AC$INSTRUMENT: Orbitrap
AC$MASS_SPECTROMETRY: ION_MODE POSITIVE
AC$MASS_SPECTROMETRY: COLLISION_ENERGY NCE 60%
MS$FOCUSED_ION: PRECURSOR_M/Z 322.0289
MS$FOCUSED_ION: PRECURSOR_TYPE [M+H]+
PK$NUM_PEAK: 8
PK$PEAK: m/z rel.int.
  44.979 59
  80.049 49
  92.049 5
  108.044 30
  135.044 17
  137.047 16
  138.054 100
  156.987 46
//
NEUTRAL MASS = 321.0226
FORMULA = C15H12ClNO3S
GROUPS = amide; thioether; benzene ring; aryl chloride
SMILES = O=C(CSc1ccc(Cl)cc1)Nc1ccc2c(c1)OCO2
